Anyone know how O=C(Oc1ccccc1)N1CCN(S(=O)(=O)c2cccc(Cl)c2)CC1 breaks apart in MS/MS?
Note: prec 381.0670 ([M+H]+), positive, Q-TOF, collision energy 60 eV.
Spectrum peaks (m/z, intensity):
74.016 3 C6H2+
75.024 7 C6H3+
111.000 100 C6H4Cl+
Collision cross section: 187.1
